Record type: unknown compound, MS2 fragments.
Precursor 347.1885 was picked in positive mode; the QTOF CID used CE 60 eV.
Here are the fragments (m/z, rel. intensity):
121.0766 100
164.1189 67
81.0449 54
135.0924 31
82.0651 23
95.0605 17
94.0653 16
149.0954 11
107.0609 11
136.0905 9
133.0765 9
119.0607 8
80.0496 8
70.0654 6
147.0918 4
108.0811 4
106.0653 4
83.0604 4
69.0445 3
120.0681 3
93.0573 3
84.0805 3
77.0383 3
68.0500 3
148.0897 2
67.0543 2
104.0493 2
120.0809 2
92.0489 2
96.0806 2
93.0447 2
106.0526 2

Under [M+H]+, neutral M equals 347.1885 - 1.0073 = 346.1812 Da.
Taking C18H23FN4O2 from the 46 candidates at 10 ppm (+2.1 ppm error, RDBE 9).
Explained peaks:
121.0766 C7H9N2+, loss of C11H15FN2O2
95.0605 C5H7N2+, loss of C13H17FN2O2
94.0653 C6H8N+, loss of C12H16FN3O2
82.0651 C5H8N+, loss of C13H16FN3O2
81.0449 C4H5N2+, loss of C14H19FN2O2
Fragment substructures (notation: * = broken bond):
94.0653 *CN1CCCC(*)C1
82.0651 *C1CCCN(*)C1
81.0449 *C(*)c1ccn[nH]1
We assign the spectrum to N-[2-(4-fluorophenoxy)ethyl]-2-[3-(1H-pyrazol-5-yl)piperidin-1-yl]acetamide, formula C18H23FN4O2, SMILES O=C(CN1CCCC(c2ccn[nH]2)C1)NCCOc1ccc(F)cc1.
